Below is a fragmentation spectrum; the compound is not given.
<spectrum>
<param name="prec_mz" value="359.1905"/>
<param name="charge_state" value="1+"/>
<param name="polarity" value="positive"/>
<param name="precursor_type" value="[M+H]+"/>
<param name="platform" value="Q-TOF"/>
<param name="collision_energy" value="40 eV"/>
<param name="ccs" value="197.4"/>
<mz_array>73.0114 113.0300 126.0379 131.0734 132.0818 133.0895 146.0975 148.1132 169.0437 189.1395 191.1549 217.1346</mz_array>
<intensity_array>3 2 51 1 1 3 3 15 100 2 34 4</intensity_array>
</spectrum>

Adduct [M+H]+ -> M = 359.1905 - 1.0073 = 358.1832 Da
Elemental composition C19H26N4OS (+1.4 ppm, RDBE 9), picked from 55 formulas within 10 ppm.
Can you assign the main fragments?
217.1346 C13H17N2O+, loss of C6H10N2S
191.1549 C12H19N2+, loss of C7H8N2OS
169.0437 C7H9N2OS+, loss of C12H18N2
148.1132 C10H14N+, loss of C9H13N3OS
126.0379 C6H8NS+, loss of C13H19N3O
What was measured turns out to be Cc1ccc(C)c(N2CCN(C(=O)NCCc3ncc(C)s3)CC2)c1, i.e. C19H26N4OS.
